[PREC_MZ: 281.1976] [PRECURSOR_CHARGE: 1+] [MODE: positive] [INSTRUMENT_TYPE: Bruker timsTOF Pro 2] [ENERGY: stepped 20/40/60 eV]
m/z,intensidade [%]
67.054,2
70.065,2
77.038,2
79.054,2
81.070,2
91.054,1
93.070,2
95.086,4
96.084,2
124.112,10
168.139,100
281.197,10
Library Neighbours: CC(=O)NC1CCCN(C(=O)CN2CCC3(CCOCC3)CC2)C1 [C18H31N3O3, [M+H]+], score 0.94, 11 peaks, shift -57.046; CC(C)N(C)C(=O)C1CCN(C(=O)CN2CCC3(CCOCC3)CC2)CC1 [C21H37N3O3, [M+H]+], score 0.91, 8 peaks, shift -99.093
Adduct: [M+H]+
Neutral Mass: 280.1899
Formula: C14H24N4O2
Rdbe: 5
Smiles: CC1N(Cc2nc(N(C)C)no2)CCC12CCOCC2
